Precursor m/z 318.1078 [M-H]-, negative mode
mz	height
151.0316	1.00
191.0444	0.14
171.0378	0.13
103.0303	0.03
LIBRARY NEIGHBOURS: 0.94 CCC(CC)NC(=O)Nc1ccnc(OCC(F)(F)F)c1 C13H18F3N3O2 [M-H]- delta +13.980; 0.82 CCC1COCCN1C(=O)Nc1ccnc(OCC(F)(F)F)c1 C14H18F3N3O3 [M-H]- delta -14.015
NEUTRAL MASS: 319.1144
FORMULA: C13H16F3N3O3
SMILES: CC1(NC(=O)Nc2ccnc(OCC(F)(F)F)c2)CCOC1
INSTRUMENT: Bruker timsTOF Pro 2
COLLISION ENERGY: 40 eV
CCS: 175.0
